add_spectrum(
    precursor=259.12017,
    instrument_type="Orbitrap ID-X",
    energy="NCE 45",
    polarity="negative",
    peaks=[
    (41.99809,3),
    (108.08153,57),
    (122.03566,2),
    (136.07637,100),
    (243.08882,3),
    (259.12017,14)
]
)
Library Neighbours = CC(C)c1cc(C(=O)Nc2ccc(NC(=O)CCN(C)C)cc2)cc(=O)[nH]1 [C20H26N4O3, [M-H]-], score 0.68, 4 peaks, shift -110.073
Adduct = [M-H]-
Formula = C13H16N4O2
Diagnostic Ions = 41.99809 = cyanate
Smiles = CC(C)c1cc(C(=O)Nc2ccnn2C)cc(=O)[nH]1
Name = 2-hydroxy-N-(1-methyl-1H-pyrazol-5-yl)-6-(propan-2-yl)pyridine-4-carboxamide
